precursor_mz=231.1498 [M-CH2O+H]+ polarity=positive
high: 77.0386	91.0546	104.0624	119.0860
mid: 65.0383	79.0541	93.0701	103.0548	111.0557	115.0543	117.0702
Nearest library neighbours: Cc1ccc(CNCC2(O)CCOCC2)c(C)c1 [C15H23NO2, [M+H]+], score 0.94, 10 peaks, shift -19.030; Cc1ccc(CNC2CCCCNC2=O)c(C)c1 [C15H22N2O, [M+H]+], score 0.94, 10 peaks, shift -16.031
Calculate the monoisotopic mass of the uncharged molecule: 260.1525
Formula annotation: C15H20N2O2
Top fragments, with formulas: 119.0860 C9H11+; 117.0702 C9H9+; 115.0543 C9H7+; 104.0624 C8H8+; 103.0548 C8H7+; 91.0546 C7H7+; 79.0541 C6H7+; 77.0386 C6H5+
Structure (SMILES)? c1cc(NC(=O)CN2CCCC2=O)ccc1C(C)C
Which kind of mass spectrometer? Bruker timsTOF Pro 2
CE: 60 eV
Collision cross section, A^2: 151.4
